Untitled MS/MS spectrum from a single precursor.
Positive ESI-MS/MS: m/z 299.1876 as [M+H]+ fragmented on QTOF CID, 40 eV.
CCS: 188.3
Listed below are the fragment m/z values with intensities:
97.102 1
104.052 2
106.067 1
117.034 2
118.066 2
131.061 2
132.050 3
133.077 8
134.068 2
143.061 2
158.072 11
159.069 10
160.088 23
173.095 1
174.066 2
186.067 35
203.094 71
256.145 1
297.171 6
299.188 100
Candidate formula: C17H22N4O. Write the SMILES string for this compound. C(=O)(NC1CCCC1(C)C)c1ccc(-n2cncn2)cc1C.
